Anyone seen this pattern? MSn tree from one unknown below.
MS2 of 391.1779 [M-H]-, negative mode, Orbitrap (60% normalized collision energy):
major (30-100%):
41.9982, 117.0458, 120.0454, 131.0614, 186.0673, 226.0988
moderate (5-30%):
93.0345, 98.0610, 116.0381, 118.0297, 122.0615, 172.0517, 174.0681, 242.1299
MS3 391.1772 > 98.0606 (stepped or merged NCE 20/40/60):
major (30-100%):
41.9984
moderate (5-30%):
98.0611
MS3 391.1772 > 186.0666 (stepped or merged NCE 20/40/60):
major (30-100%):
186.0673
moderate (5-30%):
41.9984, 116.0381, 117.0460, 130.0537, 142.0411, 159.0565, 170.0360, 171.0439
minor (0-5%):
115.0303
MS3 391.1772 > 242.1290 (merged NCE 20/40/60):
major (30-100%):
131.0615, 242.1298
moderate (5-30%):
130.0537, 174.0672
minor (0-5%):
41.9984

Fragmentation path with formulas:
C22H23N4O3- -(C17H15N3O2)-> C5H8NO-
C22H23N4O3- -(C12H15NO2)-> C10H8N3O-
formula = C22H24N4O3
smiles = COc1ccccc1CNC(=O)C1CCCN(C(=O)c2ccc3[nH]ncc3c2)C1
